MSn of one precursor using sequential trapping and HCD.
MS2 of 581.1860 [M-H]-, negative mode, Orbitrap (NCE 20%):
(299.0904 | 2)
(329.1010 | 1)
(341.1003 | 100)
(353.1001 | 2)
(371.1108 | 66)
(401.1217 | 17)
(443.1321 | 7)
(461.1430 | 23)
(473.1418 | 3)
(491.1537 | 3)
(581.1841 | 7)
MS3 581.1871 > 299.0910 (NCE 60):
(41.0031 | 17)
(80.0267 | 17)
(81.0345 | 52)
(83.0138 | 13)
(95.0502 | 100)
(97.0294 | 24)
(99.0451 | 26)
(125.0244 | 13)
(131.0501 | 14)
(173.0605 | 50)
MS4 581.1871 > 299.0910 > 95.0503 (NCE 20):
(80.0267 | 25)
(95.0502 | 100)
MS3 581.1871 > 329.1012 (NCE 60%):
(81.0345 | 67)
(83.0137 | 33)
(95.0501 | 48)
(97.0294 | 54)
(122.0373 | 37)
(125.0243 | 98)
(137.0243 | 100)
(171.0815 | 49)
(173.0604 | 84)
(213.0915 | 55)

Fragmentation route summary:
C27H33O14- -(C10H18O9)-> C17H15O5-
C27H33O14- -(C9H16O8)-> C18H17O6-
Identify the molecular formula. C27H34O14
Identify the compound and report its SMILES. O=C(CCc1ccccc1)c1c(O)c(C2OC(CO)C(O)C(O)C2O)c(O)c(C2OC(CO)C(O)C(O)C2O)c1O
